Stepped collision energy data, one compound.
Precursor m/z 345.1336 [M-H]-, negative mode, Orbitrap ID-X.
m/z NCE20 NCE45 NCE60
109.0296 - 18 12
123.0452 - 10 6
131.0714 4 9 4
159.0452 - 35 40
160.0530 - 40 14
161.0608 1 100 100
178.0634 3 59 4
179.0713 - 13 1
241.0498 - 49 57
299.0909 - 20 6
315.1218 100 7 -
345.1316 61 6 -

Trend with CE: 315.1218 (C18H19O5-) dominant early, 161.0608 (C10H9O2-) dominant late.
- Elemental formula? C19H22O6
- How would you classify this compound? Lignans, neolignans and related compounds > Furanoid lignans > Tetrahydrofuran lignans
- Identity: Taxiresinol
- Molecular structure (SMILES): COc1cc(CC2COC(c3ccc(O)c(O)c3)C2CO)ccc1O
